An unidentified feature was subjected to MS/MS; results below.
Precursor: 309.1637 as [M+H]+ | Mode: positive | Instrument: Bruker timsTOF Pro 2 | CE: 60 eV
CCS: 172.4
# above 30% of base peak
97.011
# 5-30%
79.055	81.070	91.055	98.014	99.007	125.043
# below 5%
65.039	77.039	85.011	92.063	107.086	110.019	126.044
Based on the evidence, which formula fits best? C16H24N2O2S
Unsaturation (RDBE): 6
Functional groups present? urea; thiophene
In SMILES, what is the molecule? CCC(NC(=O)NC1CCCC2OCCC12)c1cccs1
